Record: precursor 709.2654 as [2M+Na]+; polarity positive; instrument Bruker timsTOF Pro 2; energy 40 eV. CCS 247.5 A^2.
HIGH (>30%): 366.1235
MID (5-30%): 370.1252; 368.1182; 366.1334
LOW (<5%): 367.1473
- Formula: C15H22FN3O3S
